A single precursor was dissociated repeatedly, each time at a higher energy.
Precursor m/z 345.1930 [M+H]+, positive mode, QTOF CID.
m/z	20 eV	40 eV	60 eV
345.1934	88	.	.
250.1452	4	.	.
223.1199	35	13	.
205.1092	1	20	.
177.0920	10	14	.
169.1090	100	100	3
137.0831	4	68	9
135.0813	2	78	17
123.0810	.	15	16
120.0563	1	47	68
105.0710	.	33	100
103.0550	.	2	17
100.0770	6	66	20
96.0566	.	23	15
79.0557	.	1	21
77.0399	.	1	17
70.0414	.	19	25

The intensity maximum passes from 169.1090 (C7H13N4O+) at low energy to 105.0710 (C8H9+) at high energy.
1. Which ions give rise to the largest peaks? 223.1199 C10H15N4O2+; 205.1092 C10H13N4O+; 177.0920 C11H13O2+; 169.1090 C7H13N4O+; 137.0831 C6H9N4+; 135.0813 C9H11O+; 123.0810 C8H11O+; 120.0563 C6H6N3+
2. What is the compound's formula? C18H24N4O3
3. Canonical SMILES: COC1CC(c2ncn[nH]2)N(C(=O)CCOc2cc(C)cc(C)c2)C1
